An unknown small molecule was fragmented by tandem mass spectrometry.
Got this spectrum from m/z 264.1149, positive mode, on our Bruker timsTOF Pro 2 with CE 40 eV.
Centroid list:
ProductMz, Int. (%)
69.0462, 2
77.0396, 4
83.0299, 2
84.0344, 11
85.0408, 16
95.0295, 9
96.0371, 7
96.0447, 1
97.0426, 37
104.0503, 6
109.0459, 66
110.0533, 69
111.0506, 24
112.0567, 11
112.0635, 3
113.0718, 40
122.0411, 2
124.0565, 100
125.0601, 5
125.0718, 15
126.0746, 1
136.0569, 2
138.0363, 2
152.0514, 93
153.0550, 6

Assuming [M+H]+, what neutral mass results? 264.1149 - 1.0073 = 263.1076 Da.
Formula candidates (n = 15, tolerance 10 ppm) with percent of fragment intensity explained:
C5H16ClF2N7O +1.3 ppm, 60%
C10H15F2N3O3 -2.0 ppm, 71%
C13H14FN3O2 +2.4 ppm, 86%
C8H15ClFN7 +5.6 ppm, 69%
The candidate C13H14FN3O2 wins on explained fragment intensity; error +2.4 ppm, RDBE 8.
Here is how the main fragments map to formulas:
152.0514 C8H7FNO+, loss of C5H8N2O
124.0565 C7H7FN+, loss of C6H8N2O2
113.0718 C5H9N2O+, loss of C8H6FNO
111.0506 C6H6FN+, loss of C7H9N2O2
109.0459 C7H6F+, loss of C6H9N3O2; fluorobenzyl
96.0371 C6H5F+, loss of C7H10N3O2
95.0295 C6H4F+, loss of C7H11N3O2
85.0408 C3H5N2O+, loss of C10H10FNO
Candidate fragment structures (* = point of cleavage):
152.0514 *CC(=O)Nc1cccc(F)c1
113.0718 *Oc1cnn(CC)c1
111.0506 *Nc1cccc(F)c1
96.0371 *c1cccc(F)c1
Formula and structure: C13H14FN3O2; CCn1cc(OCC(=O)Nc2cccc(F)c2)cn1
